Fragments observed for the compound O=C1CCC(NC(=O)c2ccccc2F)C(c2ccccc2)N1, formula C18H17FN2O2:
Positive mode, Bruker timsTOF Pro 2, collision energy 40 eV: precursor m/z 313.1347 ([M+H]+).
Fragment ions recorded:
pk 91.0544 7
pk 95.0294 16
pk 120.0811 3
pk 123.0245 100
pk 129.0707 6
pk 131.0858 2
pk 132.0813 3
pk 146.0970 2
pk 173.1082 8
pk 174.0917 7
Ion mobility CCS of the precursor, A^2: 174.6
